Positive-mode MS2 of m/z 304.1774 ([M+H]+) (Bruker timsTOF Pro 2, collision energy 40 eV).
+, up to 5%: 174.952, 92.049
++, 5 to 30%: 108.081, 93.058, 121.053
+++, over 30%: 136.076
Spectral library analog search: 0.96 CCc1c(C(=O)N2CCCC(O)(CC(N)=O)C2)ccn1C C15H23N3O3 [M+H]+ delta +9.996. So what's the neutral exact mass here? 303.1695. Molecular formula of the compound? C15H21N5O2. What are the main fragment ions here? 136.076 C8H10NO+, 121.053 C5H5N4+, 108.081 C7H10N+, 93.058 C6H7N+. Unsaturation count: 8. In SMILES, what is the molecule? CCc1c(C(=O)N2CC(OC)C(c3c[nH]nn3)C2)ccn1C.
